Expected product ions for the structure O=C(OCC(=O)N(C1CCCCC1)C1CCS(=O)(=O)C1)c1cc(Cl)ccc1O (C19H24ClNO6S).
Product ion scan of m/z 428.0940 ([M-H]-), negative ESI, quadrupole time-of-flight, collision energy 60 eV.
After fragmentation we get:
126.996(100) / 154.991(15) / 166.990(4) / 170.986(22) / 252.080(6)
CCS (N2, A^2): 197.4
